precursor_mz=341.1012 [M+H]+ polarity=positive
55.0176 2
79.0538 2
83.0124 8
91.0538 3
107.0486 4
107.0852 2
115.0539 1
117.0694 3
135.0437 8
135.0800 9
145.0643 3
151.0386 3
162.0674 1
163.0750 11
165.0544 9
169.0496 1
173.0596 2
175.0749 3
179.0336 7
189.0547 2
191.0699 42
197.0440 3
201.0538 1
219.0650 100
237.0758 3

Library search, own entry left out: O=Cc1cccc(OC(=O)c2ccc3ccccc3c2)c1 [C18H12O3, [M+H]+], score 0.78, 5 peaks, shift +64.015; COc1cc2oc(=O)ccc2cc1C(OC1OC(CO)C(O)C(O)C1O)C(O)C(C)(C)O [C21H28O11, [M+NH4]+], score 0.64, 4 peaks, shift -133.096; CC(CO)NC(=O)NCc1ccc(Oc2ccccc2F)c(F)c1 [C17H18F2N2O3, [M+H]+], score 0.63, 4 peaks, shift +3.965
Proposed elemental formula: C19H16O6
Are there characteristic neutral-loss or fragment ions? 135.0437 = methylenedioxybenzyl or methoxybenzoyl, 107.0486 = hydroxybenzyl, 91.0538 = benzyl/tropylium
Natural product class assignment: Polyketides / Chromanes
Best-matching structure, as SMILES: Cc1c(O)c(C)c2occ(Cc3ccc4c(c3)OCO4)c(=O)c2c1O
Name: Methylophiopogonone A
Genus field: Ophiopogon
Instrument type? Orbitrap ID-X
Which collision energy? 60% (normalized)
